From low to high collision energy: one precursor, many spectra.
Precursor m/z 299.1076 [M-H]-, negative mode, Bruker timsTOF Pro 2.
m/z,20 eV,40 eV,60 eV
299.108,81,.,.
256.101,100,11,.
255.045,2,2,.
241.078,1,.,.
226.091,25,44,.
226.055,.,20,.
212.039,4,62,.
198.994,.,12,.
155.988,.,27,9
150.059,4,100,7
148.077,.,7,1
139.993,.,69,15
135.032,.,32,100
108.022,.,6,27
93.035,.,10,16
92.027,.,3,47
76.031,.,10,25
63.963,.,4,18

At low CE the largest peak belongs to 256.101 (C12H18NO3S-); by high CE, 135.032 (C7H5NO2-) is largest.
Molecular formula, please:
C13H20N2O4S
Resolved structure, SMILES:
CCC(C)(C)NS(=O)(=O)c1ccc(OC)c(C(N)=O)c1
